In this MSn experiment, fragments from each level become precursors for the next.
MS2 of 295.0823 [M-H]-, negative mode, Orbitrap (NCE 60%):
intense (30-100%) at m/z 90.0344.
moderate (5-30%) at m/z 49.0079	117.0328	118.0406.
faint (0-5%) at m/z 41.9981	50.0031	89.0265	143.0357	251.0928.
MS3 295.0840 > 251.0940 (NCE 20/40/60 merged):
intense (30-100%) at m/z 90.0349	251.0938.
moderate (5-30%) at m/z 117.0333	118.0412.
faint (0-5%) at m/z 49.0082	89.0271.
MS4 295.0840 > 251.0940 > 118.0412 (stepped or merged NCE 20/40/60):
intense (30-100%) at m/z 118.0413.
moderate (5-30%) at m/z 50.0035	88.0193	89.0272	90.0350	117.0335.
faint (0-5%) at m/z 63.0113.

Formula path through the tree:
C15H11N4O3- -(CO2)-> C14H11N4O- -(C8H7NO)-> C6H4N3-
FORMULA	C15H12N4O3
SMILES	O=C(O)c1cccc(CNC(=O)c2ccc3n[nH]nc3c2)c1
